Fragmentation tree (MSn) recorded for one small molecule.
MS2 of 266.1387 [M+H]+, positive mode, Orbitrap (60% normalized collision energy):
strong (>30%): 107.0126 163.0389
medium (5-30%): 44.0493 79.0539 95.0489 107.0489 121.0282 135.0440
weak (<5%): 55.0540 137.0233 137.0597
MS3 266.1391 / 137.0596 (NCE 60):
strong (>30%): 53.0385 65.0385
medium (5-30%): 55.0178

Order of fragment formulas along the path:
C14H20NO4+, minus C6H11NO2 gives C8H9O2+
Which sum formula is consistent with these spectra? C14H19NO4. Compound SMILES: CC(O)CCN(C)C(=O)c1cccc2c1OCCO2.
